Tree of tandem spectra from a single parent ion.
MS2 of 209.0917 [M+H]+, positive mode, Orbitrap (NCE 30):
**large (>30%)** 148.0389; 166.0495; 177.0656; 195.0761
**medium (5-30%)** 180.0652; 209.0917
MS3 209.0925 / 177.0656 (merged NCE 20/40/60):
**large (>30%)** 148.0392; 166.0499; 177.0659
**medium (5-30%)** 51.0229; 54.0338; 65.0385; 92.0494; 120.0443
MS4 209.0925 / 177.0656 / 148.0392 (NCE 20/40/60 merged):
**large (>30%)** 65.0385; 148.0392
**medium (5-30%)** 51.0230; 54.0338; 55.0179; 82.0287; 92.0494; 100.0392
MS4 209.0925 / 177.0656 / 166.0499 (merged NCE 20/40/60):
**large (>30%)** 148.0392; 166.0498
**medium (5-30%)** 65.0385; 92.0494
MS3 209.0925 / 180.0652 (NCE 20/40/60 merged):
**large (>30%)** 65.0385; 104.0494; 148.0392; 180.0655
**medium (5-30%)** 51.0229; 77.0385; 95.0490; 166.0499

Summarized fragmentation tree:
C10H13N2O3+, minus CH4O gives C9H9N2O2+, minus CH3N gives C8H6NO2+
C10H13N2O3+, minus CH3N gives C9H10NO3+
formula	C10H12N2O3
smiles	COC(=O)c1c[nH]c2c(c1=O)CNCC2
